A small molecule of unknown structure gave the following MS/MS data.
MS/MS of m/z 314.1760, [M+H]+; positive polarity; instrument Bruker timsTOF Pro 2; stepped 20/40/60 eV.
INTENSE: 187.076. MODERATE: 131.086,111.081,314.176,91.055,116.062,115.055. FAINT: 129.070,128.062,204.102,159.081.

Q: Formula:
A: C19H23NO3
Q: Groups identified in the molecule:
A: amide, benzene ring, furan
Q: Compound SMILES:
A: N(C(=O)c1oc2c(C)ccc(C)c2c1C)C1(C2CCOC2)CC1
